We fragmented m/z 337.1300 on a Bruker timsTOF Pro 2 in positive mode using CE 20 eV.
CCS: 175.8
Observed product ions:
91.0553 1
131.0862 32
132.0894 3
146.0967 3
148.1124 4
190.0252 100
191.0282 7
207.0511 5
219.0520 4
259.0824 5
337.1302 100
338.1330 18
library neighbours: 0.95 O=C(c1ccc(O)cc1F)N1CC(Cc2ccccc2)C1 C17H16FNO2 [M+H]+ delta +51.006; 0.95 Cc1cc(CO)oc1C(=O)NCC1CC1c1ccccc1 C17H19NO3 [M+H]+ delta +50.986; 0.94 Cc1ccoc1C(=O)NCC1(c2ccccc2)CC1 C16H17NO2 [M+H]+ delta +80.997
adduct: [M+H]+
candidate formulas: C18H16N4O3 (+1.4 ppm), C12H18F2N4O5 (-5.4 ppm), C11H21FN6OS2 (+7.4 ppm), C18H21FO3S (+9.5 ppm); 67 CHNOPSFCl formulas within 10 ppm
formula: C18H16N4O3
fragments: 259.0824 C12H11N4O3+; 219.0520 C9H7N4O3+; 207.0511 C8H7N4O3+; 190.0252 C8H4N3O3+; 131.0862 C10H11+
rdbe: 13
smiles: O=C(c1cnc2[nH]c(=O)[nH]c(=O)c2c1)N1CCCC1c1ccccc1
